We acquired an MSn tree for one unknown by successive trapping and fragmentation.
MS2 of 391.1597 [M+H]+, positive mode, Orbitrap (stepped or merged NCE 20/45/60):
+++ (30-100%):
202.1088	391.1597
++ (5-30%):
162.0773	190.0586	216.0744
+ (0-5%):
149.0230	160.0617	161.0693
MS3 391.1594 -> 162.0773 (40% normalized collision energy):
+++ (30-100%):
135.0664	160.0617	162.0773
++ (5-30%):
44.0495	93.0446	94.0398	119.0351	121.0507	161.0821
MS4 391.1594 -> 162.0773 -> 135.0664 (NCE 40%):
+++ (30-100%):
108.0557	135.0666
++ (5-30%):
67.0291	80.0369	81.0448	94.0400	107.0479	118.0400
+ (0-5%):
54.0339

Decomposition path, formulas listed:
C17H18F3N8+ -(C10H10F3N3)-> C7H8N5+ -(CHN)-> C6H7N4+
formula	C17H17F3N8
smiles	n1cn(C2CC2)c2ncnc(N3CCN(c4nccc(C(F)(F)F)n4)CC3)c12
